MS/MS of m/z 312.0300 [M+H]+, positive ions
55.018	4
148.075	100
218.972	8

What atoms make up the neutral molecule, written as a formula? C12H13N3OS3
Give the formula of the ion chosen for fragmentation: C12H14N3OS3+
What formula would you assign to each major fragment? 218.972 C6H7N2OS3+; 148.075 C9H10NO+; 55.018 C3H3O+
Deduced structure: CSc1nsc(SCCC(=O)Nc2ccccc2)n1
Which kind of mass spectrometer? Orbitrap ID-X
Energy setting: 20% (normalized)
